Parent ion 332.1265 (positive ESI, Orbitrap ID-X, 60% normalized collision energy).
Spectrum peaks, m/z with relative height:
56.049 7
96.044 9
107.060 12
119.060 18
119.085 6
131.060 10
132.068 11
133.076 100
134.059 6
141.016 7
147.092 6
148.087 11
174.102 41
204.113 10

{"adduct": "[M+H]+", "formula": "C16H18ClN5O", "smiles": "C1(N(C)C(=O)Nc2ccccc2Cl)CN(c2ccc(C)nn2)C1"}
